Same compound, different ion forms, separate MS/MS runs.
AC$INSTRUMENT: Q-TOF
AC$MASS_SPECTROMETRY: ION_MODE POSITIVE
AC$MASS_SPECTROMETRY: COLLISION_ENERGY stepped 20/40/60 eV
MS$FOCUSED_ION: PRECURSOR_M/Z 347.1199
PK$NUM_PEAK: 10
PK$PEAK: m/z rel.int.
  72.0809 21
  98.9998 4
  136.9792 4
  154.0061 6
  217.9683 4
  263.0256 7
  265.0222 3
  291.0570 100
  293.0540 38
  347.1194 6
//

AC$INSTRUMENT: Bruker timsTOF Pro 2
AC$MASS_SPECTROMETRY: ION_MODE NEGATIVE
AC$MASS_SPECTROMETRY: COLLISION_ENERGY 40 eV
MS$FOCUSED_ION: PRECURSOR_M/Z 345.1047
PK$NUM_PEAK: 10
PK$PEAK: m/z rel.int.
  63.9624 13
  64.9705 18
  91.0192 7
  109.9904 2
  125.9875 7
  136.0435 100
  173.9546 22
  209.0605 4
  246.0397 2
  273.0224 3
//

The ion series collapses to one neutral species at 346.1126 from 347.1199 as [M+H]+, 346.1120 from 345.1047 as [M-H]-.
1. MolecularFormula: C15H23ClN2O3S
2. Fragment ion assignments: from the [M-H]- precursor, 173.9546 C6H3ClO2S-; 136.0435 C4H10NO2S-; 64.9705 HO2S-; 63.9624 O2S-
3. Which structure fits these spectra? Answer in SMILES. CCN(CC)S(=O)(=O)c1cc(C(=O)NC(C)(C)C)ccc1Cl
